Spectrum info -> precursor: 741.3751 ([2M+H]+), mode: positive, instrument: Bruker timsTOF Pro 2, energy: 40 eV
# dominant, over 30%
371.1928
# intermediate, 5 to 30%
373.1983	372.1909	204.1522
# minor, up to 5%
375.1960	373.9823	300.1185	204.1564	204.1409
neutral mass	370.1827
formula	C20H26N4OS
smiles	S(C)c1ccc(C(=O)NCc2ccc(N3CCN(CC)CC3)nc2)cc1
